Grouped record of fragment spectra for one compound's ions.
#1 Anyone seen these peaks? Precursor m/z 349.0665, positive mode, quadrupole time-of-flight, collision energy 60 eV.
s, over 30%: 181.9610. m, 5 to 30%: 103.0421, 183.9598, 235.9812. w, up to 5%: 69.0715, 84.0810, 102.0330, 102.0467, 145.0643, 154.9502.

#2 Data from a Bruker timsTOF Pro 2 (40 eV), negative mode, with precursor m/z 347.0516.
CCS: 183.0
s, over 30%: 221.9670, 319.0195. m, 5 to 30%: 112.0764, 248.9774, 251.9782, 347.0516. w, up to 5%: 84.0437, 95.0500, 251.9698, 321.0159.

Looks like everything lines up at 348.0592 from 349.0665 as [M+H]+; 348.0589 from 347.0516 as [M-H]- neutral.
{"formula": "C15H17BrN4O", "fragments": "from the [M+H]+ precursor, 235.9812 C9H7BrN3+; 154.9502 C6H4Br+", "smiles": "CC1(C(=O)NCc2nc(-c3ccc(Br)cc3)n[nH]2)CCC1"}
